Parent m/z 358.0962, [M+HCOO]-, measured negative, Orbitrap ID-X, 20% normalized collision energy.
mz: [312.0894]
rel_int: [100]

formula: C17H16ClN3O
precursor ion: C18H17ClN3O3-
fragments: 312.0894 C17H15ClN3O-
smiles: Cc1ccc(NC(=O)CCc2ccc3nc[nH]c3c2)cc1Cl
name: 3-(1H-1,3-BENZODIAZOL-5-YL)-N-(3-CHLORO-4-METHYLPHENYL)PROPANAMIDE
